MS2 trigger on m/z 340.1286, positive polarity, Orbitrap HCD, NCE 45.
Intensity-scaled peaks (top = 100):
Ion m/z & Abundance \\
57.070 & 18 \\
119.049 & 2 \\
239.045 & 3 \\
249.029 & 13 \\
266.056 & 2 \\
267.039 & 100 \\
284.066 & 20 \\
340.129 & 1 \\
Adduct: [M+H]+
Neutral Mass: 339.1217
Precursor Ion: C16H20F2N3OS+
Formula: C16H19F2N3OS
Smiles: CC(C)(C)NC(=O)C1CCN(c2nc3c(F)cc(F)cc3s2)C1
